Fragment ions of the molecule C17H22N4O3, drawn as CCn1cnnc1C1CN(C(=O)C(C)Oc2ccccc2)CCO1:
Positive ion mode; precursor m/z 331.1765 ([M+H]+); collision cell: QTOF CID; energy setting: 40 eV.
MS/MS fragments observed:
mz=183.125; int=999 | mz=126.067; int=901 | mz=121.066; int=790 | mz=98.072; int=344 | mz=86.060; int=250 | mz=237.136; int=227 | mz=140.071; int=227 | mz=165.102; int=221 | mz=112.087; int=209 | mz=112.076; int=205 | mz=77.038; int=201 | mz=98.035; int=184 | mz=95.062; int=145 | mz=93.071; int=116 | mz=124.088; int=114 | mz=111.078; int=69
CCS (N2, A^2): 166.9
